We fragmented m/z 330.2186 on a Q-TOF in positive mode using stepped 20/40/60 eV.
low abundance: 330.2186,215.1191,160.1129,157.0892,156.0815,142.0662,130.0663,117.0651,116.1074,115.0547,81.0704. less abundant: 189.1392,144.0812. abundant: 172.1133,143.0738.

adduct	[M+H]+
formula	C19H27N3O2
groups	alcohol, urea, benzene ring, indole
smiles	C1CC(NC(=O)NCCc2c[nH]c3c(CC)cccc23)CCC1O
